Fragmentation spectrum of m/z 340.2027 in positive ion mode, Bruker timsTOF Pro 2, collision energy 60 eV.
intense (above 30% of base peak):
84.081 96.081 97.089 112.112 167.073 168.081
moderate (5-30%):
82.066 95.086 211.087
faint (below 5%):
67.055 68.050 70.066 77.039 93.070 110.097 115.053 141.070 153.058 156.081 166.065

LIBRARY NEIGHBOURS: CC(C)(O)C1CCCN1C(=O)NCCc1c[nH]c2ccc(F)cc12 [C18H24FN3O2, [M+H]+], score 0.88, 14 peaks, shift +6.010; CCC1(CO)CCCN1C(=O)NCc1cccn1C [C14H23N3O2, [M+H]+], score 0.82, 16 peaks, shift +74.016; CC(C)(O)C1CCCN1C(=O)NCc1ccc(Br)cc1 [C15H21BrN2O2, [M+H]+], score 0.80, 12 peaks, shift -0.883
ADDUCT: [M+H]+
NEUTRAL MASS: 339.1947
FORMULA: C20H25N3O2
PRECURSOR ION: C20H26N3O2+
SMILES: CC(C)(O)C1CCCN1C(=O)NCc1cccc(-c2ccccn2)c1
